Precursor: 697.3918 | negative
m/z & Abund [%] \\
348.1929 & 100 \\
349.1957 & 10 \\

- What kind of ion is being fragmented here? [2M-H]-
- Elemental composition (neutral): C18H27N3O4
- Unsaturation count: 7
- Instrument: Bruker timsTOF Pro 2
- Which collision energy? 20 eV
- CCS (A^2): 262.8
